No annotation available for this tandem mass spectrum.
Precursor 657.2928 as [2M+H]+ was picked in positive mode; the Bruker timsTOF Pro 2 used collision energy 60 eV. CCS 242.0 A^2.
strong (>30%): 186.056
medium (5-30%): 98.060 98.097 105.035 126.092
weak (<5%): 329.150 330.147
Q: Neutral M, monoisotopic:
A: 328.1423
Q: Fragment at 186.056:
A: C11H8NO2+
Q: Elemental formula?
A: C18H20N2O4
Q: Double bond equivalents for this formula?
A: 10
Q: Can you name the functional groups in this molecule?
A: ester; lactam; benzene ring
Q: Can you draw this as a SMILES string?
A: CCN1CC(COC(=O)c2c(C)noc2-c2ccccc2)CC1=O
